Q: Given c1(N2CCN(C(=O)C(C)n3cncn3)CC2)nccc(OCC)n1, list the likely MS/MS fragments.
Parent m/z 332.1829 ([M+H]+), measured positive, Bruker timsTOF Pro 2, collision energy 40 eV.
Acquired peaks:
164.082 100 C8H10N3O+
138.067 100 C6H8N3O+
179.093 91 C8H11N4O+
207.125 86 C10H15N4O+
136.051 49 C6H6N3O+
166.098 47 C8H12N3O+
192.114 30 C10H14N3O+
181.109 27 C8H13N4O+
235.156 22 C12H19N4O+
162.067 20 C8H8N3O+
206.117 15
209.140 14 C10H17N4O+
112.051 12 C4H6N3O+
235.120 10 C11H15N4O2+
140.082 10 C6H10N3O+
167.097 7
263.152 7 C13H19N4O2+
98.061 6 C5H8NO+
152.082 6 C7H10N3O+
178.085 5
CCS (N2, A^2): 170.8
